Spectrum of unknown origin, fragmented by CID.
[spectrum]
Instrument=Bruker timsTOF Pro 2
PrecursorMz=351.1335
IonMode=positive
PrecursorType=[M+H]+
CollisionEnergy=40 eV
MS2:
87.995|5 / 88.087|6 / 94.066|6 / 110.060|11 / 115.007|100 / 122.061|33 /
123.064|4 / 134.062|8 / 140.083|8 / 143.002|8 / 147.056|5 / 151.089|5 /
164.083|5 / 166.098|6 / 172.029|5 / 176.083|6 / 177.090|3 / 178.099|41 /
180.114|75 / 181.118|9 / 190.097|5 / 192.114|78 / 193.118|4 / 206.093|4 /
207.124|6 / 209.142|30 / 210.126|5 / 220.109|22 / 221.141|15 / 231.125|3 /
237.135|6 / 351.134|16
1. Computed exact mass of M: 350.1258
2. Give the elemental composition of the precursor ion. C15H20ClN6O2+
3. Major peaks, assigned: 221.141 C11H17N4O+; 220.109 C11H14N3O2+; 115.007 C4H4ClN2+
4. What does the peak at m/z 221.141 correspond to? C11H17N4O+
5. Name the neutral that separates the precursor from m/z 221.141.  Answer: C4H3ClN2O
6. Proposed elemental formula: C15H19ClN6O2
7. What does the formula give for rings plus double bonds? 9
8. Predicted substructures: amide, phenol, aniline nitrogen, pyrrolidine, pyrazole, pyrimidine, aryl chloride
9. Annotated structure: CN(C)c1nc(O)cc(C2CCN(C(=O)Cn3cc(Cl)cn3)C2)n1
10. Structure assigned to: 2-(4-chloro-1H-pyrazol-1-yl)-1-{3-[2-(dimethylamino)-6-hydroxypyrimidin-4-yl]pyrrolidin-1-yl}ethan-1-one
